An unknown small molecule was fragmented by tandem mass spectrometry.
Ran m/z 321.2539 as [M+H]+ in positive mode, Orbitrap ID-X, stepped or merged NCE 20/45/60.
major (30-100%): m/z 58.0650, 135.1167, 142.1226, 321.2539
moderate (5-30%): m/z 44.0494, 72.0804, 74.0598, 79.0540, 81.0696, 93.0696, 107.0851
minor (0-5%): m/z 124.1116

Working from [M+H]+: M = 321.2539 - 1.0073 = 320.2466 Da.
Even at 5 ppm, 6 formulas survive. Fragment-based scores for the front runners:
C19H32N2O2 +0.8 ppm, 100%
C12H32N8S -1.4 ppm, 35%
C16H33FN2O3 -2.8 ppm, 66%
C14H33ClN6 +3.4 ppm, 27%
C17H37O3P -4.4 ppm, 0%
Final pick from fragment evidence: C19H32N2O2, at +0.8 ppm, RDBE 5.
Diagnostic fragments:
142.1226 C8H16NO+, loss of C11H17NO
135.1167 C10H15+, loss of C9H18N2O2
107.0851 C8H11+, loss of C11H22N2O2
93.0696 C7H9+, loss of C12H24N2O2
81.0696 C6H9+, loss of C13H24N2O2
79.0540 C6H7+, loss of C13H26N2O2
72.0804 C4H10N+, loss of C15H23NO2
58.0650 C3H8N+, loss of C16H25NO2
44.0494 C2H6N+, loss of C17H27NO2
For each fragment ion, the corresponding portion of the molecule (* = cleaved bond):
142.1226 *CN(C)CC1CCCC1O
135.1167 *C12CC3CC(CC(C3)C1)C2
81.0696 *CC1CCCC1*
79.0540 *CC1CCCC1*
The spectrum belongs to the C19H32N2O2 compound CN(CC(=O)NC12CC3CC(CC(C3)C1)C2)CC1CCCC1O.
